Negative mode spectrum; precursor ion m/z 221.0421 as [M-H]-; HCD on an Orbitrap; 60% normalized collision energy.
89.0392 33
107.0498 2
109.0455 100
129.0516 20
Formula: C9H9F3O3
Smiles: FC(F)(F)c1coc(C(C)C)c1C(=O)O
